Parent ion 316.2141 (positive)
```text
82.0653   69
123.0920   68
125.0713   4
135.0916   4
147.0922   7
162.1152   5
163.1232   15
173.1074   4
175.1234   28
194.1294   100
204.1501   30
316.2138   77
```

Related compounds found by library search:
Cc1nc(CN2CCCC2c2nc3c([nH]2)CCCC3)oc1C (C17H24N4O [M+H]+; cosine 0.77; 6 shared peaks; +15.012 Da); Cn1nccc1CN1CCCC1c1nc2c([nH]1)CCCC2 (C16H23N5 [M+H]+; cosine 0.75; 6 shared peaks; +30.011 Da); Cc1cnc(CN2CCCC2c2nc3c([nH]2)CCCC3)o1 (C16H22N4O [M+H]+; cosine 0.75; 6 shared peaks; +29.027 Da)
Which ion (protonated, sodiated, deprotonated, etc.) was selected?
[M+H]+
Formulas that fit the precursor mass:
C14H26FN5O2 (-0.7 ppm), C17H25N5O (+2.9 ppm), C16H30ClN3O (-2.9 ppm), C17H33NS2 (+4.4 ppm), C14H29N5OS (-7.8 ppm); 10 CHNOPSFCl formulas within 10 ppm
Formula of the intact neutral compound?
C17H25N5O
Main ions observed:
194.1294 C10H16N3O+, 123.0920 C7H11N2+, 82.0653 C5H8N+
Compound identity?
2-{1-[(5-propyl-1,2,4-oxadiazol-3-yl)methyl]pyrrolidin-2-yl}-4,5,6,7-tetrahydro-1H-1,3-benzodiazole
Tentative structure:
CCCc1nc(CN2CCCC2c2nc3c([nH]2)CCCC3)no1
Instrument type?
Bruker timsTOF Pro 2
Energy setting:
stepped 20/40/60 eV
Collision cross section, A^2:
179.9
